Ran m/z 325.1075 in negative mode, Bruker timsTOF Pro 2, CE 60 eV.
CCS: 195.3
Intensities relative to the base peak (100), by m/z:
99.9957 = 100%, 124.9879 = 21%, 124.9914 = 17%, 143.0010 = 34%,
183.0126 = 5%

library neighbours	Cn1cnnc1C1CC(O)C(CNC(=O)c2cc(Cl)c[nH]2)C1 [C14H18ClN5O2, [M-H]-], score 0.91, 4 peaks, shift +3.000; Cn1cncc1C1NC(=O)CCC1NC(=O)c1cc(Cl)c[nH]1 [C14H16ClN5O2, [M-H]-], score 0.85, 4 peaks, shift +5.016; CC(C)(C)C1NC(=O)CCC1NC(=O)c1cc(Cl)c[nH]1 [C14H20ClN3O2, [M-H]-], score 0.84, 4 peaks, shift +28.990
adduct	[M-H]-
formula	C14H19ClN4O3
smiles	CC(=O)N1CCN(C(=O)CCNC(=O)c2cc(Cl)c[nH]2)CC1
